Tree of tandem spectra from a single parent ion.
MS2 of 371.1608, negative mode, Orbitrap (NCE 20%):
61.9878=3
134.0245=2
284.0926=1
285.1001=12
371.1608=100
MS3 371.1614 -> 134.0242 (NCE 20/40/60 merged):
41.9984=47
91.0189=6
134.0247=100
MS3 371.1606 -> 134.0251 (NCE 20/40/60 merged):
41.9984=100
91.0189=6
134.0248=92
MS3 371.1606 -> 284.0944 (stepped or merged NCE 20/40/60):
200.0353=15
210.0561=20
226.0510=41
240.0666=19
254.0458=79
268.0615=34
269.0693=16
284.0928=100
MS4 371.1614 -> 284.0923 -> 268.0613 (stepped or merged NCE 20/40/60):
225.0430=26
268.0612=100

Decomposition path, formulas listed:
C20H23N2O5- -(C13H19NO3)-> C7H4NO2-
C20H23N2O5- -(C13H19NO3)-> C7H4NO2-
C20H23N2O5- -(C4H9NO)-> C16H14NO4- -(CH4)-> C15H10NO4-
Adduct: [M-H]-
Formula: C20H24N2O5
Smiles: COc1cc(C(=O)Nc2cccc(OCC(=O)N(C)C)c2)cc(OC)c1C
